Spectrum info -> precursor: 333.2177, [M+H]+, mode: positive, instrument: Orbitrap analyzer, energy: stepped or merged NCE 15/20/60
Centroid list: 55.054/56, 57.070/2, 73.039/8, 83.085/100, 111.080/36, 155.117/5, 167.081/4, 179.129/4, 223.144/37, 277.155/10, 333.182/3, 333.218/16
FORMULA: C19H28N2O3
SMILES: c1(OCC(=O)NNC(=O)C2CCCCC2)ccc(C(C)(C)C)cc1
